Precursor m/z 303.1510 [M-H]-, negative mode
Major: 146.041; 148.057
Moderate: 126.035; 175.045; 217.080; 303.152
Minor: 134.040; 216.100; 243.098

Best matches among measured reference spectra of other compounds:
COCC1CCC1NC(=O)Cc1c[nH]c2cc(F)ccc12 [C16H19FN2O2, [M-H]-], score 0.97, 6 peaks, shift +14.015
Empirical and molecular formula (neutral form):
C17H21FN2O2
Formula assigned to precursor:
C17H20FN2O2-
Structure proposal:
CC(C)OC1CC(NC(=O)Cc2c[nH]c3cc(F)ccc23)C1
Which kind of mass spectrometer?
Bruker timsTOF Pro 2
Which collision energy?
40 eV
Collision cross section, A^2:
186.6
